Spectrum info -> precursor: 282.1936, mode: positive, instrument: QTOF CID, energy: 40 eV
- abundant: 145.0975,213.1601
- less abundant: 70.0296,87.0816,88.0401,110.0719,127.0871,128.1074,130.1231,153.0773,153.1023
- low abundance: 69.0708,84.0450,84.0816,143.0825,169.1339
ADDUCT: [M+H]+
NEUTRAL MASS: 281.1852
PRECURSOR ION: C13H24N5O2+
FORMULA: C13H23N5O2
SMILES: CCC1(C)CN(C(=O)NC(C)Cn2cncn2)CCO1
